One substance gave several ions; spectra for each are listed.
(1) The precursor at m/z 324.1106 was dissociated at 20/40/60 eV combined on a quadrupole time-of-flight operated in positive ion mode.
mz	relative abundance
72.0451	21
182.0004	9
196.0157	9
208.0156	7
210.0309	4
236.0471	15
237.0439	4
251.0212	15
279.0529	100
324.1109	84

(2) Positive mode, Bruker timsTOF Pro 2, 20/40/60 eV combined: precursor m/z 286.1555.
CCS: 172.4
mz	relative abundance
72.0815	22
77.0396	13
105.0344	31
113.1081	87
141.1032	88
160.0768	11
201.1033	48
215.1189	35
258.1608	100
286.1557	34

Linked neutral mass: 285.1474 from 324.1106 as [M+K]+; 285.1482 from 286.1555 as [M+H]+
1. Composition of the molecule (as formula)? C16H19N3O2
2. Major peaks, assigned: from the [M+H]+ precursor, 258.1608 C15H20N3O+; 215.1189 C13H15N2O+; 201.1033 C12H13N2O+; 141.1032 C7H13N2O+; 113.1081 C6H13N2+
3. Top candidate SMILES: CC1CN(Cc2cc(-c3ccccc3)on2)CC(=O)N1C
